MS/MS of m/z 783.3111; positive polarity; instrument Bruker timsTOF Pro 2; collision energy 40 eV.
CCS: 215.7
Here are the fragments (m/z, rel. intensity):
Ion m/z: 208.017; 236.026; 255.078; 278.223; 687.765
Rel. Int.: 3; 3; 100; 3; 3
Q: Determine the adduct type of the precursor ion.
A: [2M+H]+
Q: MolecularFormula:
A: C22H21N3O4
Q: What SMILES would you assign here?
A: CCOc1ccc(NC(=O)c2ccc(NC(=O)c3ccn(C)c(=O)c3)cc2)cc1
Q: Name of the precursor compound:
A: N-{4-[(4-ethoxyphenyl)carbamoyl]phenyl}-1-methyl-2-oxo-1,2-dihydropyridine-4-carboxamide
